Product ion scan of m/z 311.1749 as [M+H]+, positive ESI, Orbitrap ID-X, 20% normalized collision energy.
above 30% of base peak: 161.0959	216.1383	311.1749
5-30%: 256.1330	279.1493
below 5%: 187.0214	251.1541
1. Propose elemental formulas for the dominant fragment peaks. 279.1493 C18H19N2O+, 251.1541 C17H19N2+, 216.1383 C14H18NO+, 161.0959 C11H13O+
2. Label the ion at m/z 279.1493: C18H19N2O+
3. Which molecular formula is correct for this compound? C19H22N2O2
4. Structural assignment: CC(C)(C)c1ccc(C(=O)N2CC(Oc3ccncc3)C2)cc1
